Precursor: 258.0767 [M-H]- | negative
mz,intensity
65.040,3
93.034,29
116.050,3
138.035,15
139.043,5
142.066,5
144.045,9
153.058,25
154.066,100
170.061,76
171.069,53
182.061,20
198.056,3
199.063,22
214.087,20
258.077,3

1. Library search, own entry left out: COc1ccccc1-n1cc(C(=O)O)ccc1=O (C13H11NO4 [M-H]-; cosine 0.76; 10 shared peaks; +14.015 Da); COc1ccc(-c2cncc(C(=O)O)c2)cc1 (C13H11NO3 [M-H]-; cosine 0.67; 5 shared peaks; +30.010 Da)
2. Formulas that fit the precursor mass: C9H14ClN5O2 (+1.4 ppm), C14H13NO4 (-1.9 ppm), C6H15ClFN5O3 (-3.0 ppm); 11 CHNOPSFCl formulas within 5 ppm
3. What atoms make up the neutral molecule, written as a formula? C14H13NO4
4. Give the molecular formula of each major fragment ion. 171.069 C11H9NO-; 170.061 C11H8NO-; 154.066 C11H8N-
5. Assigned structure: COc1ccc(C)cc1-n1cc(C(=O)O)ccc1=O
6. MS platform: Orbitrap ID-X, MSn scans merged into one pseudo-MS2
7. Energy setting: merged NCE 20/30/40/60
